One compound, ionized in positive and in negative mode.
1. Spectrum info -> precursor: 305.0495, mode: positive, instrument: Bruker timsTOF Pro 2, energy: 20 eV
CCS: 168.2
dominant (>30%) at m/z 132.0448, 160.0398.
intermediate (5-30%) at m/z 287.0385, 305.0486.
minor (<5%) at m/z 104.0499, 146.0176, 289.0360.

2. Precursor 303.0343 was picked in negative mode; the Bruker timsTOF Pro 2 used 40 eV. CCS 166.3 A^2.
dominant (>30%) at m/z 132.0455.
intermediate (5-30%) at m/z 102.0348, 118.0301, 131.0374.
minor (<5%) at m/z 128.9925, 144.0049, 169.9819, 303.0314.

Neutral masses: 304.0422 from 305.0495 as [M+H]+, 304.0416 from 303.0343 as [M-H]-.
Formula: C15H10ClFN2O2
Fragments: from the [M+H]+ precursor, 287.0385 C15H9ClFN2O+; 160.0398 C9H6NO2+; 146.0176 C6H6ClFN+; 132.0448 C8H6NO+
Smiles: c1ccc2onc(CC(=O)Nc3ccc(Cl)c(F)c3)c2c1
